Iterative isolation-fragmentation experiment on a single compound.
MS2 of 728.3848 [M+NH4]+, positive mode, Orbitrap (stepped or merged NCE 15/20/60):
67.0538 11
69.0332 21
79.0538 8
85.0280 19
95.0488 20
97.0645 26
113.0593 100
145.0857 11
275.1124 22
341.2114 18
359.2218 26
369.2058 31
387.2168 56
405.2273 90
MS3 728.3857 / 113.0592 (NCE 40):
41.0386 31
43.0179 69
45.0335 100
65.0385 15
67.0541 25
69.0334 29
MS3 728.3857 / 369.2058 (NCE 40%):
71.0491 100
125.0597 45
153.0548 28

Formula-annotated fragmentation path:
C36H58NO14+, minus C30H49NO12 gives C6H9O2+
C36H58NO14+, minus C13H29NO10 gives C23H29O4+
FORMULA: C36H54O14
CLASS: Lipids and lipid-like molecules > Steroids and steroid derivatives > Steroid lactones
NAME: Strophanthin K
SMILES: COC1CC(OC2CCC3(C=O)C4CCC5(C)C(C6=CC(=O)OC6)CCC5(O)C4CCC3(O)C2)OC(C)C1OC1OC(CO)C(O)C(O)C1O
